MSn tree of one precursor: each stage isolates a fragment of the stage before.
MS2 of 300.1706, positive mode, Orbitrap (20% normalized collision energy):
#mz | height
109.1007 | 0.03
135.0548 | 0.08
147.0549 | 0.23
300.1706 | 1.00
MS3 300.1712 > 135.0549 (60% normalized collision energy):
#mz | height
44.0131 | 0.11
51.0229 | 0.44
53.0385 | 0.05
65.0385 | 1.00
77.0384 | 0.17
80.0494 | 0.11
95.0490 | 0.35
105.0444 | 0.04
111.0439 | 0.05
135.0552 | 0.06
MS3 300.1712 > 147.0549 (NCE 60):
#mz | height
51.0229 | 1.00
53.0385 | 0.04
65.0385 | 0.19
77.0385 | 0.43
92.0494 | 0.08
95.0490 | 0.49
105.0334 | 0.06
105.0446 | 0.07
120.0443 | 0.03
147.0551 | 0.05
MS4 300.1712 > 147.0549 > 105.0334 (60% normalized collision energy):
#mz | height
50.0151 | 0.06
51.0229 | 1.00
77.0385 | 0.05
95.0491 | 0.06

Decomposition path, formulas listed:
C17H22N3O2+ -(C10H15NO)-> C7H7N2O+
C17H22N3O2+ -(C9H15NO)-> C8H7N2O+ -(CH2N2)-> C7H5O+
ADDUCT	[M+H]+
FORMULA	C17H21N3O2
SMILES	c12cc(CNC(=O)C3(C)CC4CCC3C4)ccc1oc(N)n2
